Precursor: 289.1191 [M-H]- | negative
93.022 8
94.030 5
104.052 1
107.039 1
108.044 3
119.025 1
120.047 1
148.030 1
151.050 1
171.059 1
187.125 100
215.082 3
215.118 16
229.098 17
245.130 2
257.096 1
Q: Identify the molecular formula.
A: C15H18N2O4
Q: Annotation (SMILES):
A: COc1ccnc(C(=O)N2CCC3(CC2)CC3C(=O)O)c1
Q: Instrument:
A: Bruker timsTOF Pro 2
Q: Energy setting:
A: 40 eV
Q: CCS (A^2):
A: 164.9
